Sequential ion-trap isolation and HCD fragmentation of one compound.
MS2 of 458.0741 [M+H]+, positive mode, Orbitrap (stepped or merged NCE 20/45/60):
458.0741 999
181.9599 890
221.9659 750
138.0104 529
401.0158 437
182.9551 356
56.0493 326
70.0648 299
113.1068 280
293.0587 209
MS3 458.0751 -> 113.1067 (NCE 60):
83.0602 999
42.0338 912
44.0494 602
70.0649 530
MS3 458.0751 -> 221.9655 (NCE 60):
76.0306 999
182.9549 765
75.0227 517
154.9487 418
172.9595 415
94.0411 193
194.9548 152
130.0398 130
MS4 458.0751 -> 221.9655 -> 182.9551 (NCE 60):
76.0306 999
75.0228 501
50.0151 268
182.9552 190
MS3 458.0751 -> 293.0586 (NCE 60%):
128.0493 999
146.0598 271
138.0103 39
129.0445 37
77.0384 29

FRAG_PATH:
C21H22BrClN5+ -(C15H9BrClN3)-> C6H13N2+
C21H22BrClN5+ -(C5H12BrN)-> C16H10ClN4+
Formula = C21H21BrClN5
Smiles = n1nc(-c2ccc(Br)cc2)c(N2CC(C)NC(C)C2)nc1-c1ccc(Cl)cc1
